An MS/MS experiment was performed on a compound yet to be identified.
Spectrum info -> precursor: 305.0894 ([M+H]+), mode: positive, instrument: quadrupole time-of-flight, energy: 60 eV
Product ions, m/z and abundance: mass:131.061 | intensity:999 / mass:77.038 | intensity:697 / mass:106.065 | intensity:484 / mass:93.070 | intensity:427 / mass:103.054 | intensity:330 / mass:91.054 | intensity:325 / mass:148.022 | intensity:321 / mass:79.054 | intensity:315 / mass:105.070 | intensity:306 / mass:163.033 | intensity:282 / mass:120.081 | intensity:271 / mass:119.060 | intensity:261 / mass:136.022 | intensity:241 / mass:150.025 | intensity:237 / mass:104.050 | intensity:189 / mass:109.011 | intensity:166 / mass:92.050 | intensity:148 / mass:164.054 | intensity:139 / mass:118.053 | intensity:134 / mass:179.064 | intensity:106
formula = C14H16N4S2
smiles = CCc1ccc(Nc2nnc(SCCCC#N)s2)cc1
